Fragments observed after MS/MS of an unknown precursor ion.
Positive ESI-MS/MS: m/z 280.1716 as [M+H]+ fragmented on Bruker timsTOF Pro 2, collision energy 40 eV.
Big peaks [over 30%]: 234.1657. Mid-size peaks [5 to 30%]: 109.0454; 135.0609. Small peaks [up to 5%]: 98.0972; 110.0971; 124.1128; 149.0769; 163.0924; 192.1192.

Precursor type [M+H]+; M(neutral) = 280.1716 - 1.0073 = 279.1643 Da.
A 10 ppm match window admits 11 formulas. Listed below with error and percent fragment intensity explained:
C16H22FNO2 +3.1 ppm, 100%
C13H26FNO2S -9.0 ppm, 75%
C11H20F3N5 -9.9 ppm, 78%
Taking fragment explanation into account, C16H22FNO2 ranks highest (+3.1 ppm; RDBE 6).
Explaining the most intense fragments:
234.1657 C15H21FN+, loss of formic acid (or H2O + CO) (CH2O2)
135.0609 C9H8F+, loss of C7H15NO2
124.1128 C8H14N+, loss of C8H9FO2
110.0971 C7H12N+, loss of C9H11FO2
109.0454 C7H6F+, loss of C9H17NO2; fluorobenzyl
Explained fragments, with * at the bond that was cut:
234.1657 *C(CC)N1CCC(Cc2cccc(F)c2)CC1
124.1128 *C1CCN(C(*)CC)CC1
109.0454 *Cc1cccc(F)c1
Conclusion: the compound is CCC(C(=O)O)N1CCC(Cc2cccc(F)c2)CC1, formula C16H22FNO2.
WARNING: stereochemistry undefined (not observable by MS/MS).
